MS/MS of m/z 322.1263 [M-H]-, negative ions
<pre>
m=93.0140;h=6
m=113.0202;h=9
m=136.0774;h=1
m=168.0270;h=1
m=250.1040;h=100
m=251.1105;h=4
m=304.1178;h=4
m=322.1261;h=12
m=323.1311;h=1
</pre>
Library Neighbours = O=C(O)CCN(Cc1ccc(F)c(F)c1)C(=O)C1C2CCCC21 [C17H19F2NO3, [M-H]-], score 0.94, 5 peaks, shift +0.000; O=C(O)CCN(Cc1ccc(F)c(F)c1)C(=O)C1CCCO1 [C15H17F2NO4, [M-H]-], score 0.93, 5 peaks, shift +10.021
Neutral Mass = 323.1333
Candidate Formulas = C17H19F2NO3 (+0.9 ppm), C12H22FN3O4S (+6.4 ppm), C10H22N5O5P (-7.1 ppm), C15H18F5NO (+8.4 ppm), C13H15F2N7O (+9.2 ppm); 38 CHNOPSFCl formulas within 10 ppm
Formula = C17H19F2NO3
Neutral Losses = H2O (water) to 304.1178
Smiles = O=C(O)CCN(Cc1ccc(F)c(F)c1)C(=O)C1CC1C1CC1
Name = 3-(1-{[1,1'-bi(cyclopropane)]-2-yl}-N-[(3,4-difluorophenyl)methyl]formamido)propanoic acid
Instrument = Bruker timsTOF Pro 2
Collision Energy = 20/40/60 eV combined
Ccs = 187.2
